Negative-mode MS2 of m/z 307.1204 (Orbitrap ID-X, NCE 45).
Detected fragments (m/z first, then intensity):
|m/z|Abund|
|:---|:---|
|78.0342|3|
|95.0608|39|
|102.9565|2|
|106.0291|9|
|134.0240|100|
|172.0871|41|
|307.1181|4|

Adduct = [M-H]-
Neutral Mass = 308.1273
Formula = C17H16N4O2
Fragments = 106.0291 C6H4NO-
Groups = amide; phenol; benzene ring; pyridine; pyrazole
Smiles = Cc1cc(C)n(-c2ccc(C(=O)Nc3ccc(O)cc3)cn2)n1
Name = 6-(3,5-DIMETHYL-1H-PYRAZOL-1-YL)-N-(4-HYDROXYPHENYL)PYRIDINE-3-CARBOXAMIDE
